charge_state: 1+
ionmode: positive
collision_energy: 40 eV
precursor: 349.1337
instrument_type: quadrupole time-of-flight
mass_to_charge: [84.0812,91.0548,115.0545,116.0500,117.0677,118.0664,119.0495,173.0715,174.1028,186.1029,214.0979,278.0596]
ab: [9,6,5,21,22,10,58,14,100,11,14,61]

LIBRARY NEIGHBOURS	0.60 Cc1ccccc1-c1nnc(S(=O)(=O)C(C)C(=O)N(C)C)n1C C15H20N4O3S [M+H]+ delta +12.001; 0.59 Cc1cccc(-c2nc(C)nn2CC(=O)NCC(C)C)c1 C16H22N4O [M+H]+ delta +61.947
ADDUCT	[M+H]+
NEUTRAL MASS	348.1256
FORMULA	C16H20N4O3S
PRECURSOR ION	C16H21N4O3S+
RDBE	9
SMILES	Cc1ccccc1-c1nnc(S(=O)(=O)CC(=O)N(C)C2CC2)n1C
